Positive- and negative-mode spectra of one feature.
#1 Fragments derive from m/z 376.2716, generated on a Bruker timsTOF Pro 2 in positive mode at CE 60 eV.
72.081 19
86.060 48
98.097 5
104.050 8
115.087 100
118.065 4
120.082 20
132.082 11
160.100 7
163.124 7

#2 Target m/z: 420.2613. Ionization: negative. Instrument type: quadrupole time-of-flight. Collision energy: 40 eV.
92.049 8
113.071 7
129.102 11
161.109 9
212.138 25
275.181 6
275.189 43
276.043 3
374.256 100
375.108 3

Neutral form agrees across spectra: 375.2643 from 376.2716 as [M+H]+, 375.2631 from 420.2613 as [M+HCOO]-.
1. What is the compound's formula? C20H33N5O2
2. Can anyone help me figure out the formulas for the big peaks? from the [M+HCOO]- precursor, 374.256 C20H32N5O2-; 275.189 C15H23N4O-; 161.109 C10H13N2-; 129.102 C6H13N2O-; 92.049 C6H6N-
3. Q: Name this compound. (2S)-2-amino-3-methyl-N-({[2-(4-phenylpiperazin-1-yl)propyl]carbamoyl}methyl)butanamide
4. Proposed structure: CC(C)C(N)C(=O)NCC(=O)NCC(C)N1CCN(c2ccccc2)CC1
